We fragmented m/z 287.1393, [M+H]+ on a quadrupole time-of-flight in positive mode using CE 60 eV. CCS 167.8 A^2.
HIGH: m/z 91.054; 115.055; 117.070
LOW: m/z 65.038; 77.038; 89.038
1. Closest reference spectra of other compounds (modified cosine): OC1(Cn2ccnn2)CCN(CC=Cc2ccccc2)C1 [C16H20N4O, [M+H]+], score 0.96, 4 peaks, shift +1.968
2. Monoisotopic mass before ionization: 286.1317
3. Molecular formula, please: C16H18N2O3
4. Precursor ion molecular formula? C16H19N2O3+
5. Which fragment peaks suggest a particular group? 91.054 = benzyl/tropylium
6. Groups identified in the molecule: amide; imide; benzene ring
7. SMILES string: O=C(CCN1C(=O)CCC1=O)NCC=Cc1ccccc1
8. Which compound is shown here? 3-(2,5-dioxopyrrolidin-1-yl)-N-(3-phenylprop-2-en-1-yl)propanamide
